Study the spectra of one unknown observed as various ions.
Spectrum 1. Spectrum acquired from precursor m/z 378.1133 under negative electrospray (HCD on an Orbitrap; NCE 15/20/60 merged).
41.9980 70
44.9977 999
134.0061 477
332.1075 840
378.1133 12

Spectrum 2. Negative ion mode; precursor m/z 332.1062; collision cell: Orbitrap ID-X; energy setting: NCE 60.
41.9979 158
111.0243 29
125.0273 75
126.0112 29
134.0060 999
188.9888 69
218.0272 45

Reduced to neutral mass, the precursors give 333.1151 from 378.1133 as [M+HCOO]-; 333.1135 from 332.1062 as [M-H]-.
1. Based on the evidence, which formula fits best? C16H19N3O3S
2. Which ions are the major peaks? from the [M+HCOO]- precursor, 332.1075 C16H18N3O3S-; 44.9977 CHO2-; 41.9980 CNO-
3. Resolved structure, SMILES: COC(=O)N1CCC(CNC(=O)c2ccc3ncsc3c2)CC1
